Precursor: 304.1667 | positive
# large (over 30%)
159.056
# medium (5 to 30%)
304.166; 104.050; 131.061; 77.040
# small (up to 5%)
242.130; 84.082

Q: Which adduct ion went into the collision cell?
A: [M+H]+
Q: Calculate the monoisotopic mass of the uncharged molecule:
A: 303.1583
Q: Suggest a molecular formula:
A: C16H21N3O3
Q: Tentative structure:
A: Cc1cc(C(=O)N2CCCC(OCCO)C2)c2n[nH]cc2c1
Q: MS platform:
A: Bruker timsTOF Pro 2
Q: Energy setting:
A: 20/40/60 eV combined
